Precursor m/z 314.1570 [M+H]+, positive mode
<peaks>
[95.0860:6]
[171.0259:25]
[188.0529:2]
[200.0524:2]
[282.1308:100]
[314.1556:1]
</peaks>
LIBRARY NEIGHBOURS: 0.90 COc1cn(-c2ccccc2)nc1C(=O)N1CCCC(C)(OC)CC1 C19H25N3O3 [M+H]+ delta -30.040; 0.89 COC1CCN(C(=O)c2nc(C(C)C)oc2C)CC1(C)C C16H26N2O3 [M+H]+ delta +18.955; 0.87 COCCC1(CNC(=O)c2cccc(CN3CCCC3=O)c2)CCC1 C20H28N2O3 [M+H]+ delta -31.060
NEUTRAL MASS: 313.1489
FORMULA: C16H21F2NO3
FRAGMENTS: 282.1308 C15H18F2NO2+; 171.0259 C8H5F2O2+; 95.0860 C7H11+
SMILES: COC1(C)CCCN(C(=O)c2cccc(OC(F)F)c2)CC1
INSTRUMENT: Bruker timsTOF Pro 2
COLLISION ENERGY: 20 eV
CCS: 167.9
